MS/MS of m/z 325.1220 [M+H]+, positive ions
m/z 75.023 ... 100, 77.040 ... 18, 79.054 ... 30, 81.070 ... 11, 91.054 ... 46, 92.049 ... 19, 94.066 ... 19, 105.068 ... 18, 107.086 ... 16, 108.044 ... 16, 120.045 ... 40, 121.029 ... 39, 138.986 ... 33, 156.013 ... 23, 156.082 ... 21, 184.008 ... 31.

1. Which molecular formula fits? C15H20N2O4S
2. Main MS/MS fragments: 184.008 C7H6NO3S+; 156.013 C6H6NO2S+; 138.986 C6H3O2S+; 121.029 C7H5O2+; 120.045 C7H6NO+; 91.054 C7H7+; 79.054 C6H7+; 75.023 C6H3+
3. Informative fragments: 77.040 = phenyl
4. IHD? 7
5. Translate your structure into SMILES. CC1(NC(=O)c2ccc(S(N)(=O)=O)cc2)CCOC1C1CC1
6. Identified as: N-(2-cyclopropyl-3-methyloxolan-3-yl)-4-sulfamoylbenzamide
7. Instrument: Bruker timsTOF Pro 2
8. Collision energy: 60 eV
9. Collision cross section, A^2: 180.2
